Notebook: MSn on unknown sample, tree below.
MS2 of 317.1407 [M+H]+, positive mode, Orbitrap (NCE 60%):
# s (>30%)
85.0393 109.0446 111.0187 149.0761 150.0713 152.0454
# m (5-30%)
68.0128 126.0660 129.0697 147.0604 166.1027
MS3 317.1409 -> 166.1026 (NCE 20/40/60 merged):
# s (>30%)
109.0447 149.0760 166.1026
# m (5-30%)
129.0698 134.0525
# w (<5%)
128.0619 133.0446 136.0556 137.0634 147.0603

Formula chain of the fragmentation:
C16H18FN4O2+ -(C6H5N3O2)-> C10H13FN+
{"formula": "C16H17FN4O2", "smiles": "COc1cc(NC(=O)N2CCc3cccc(F)c3C2C)ncn1"}
